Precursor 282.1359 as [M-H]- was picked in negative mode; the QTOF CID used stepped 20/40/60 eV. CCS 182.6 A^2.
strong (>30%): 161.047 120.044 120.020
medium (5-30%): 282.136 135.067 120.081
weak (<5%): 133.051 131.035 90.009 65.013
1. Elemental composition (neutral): C15H17N5O
2. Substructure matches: amide; aniline nitrogen; nitrile; benzene ring; pyrazole
3. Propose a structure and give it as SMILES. c1c(C)ccc(C)c1NC(=O)Cn1nc(C)c(C#N)c1N
